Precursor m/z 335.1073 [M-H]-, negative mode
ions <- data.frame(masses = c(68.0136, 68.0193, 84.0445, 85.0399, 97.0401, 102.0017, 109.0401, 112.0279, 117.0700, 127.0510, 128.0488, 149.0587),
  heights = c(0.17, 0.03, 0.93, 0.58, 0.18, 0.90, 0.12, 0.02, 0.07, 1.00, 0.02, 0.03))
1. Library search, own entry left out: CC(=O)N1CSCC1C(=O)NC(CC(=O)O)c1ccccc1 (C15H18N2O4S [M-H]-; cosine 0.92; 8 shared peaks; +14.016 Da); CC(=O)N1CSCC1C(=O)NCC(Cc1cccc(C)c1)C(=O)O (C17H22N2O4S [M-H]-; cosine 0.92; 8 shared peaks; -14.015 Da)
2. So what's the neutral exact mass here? 336.1144
3. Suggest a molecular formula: C16H20N2O4S
4. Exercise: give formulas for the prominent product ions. 127.0510 C5H7N2O2-; 102.0017 C3H4NOS-; 84.0445 C4H6NO-
5. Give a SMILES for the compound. CC(=O)N1CSCC1C(=O)NCC(Cc1ccccc1)C(=O)O
6. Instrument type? Bruker timsTOF Pro 2
7. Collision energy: 60 eV
8. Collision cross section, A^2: 192.7
